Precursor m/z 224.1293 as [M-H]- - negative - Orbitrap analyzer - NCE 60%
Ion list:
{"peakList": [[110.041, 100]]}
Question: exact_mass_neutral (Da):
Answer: 225.1365
Question: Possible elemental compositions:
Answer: C12H19NO3 (+0.4 ppm), C10H21F2NS (+1.3 ppm), C7H20ClN5O (+4.2 ppm), C9H20FNO4 (-4.7 ppm); 5 CHNOPSFCl formulas within 5 ppm
Question: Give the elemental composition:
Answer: C12H19NO3
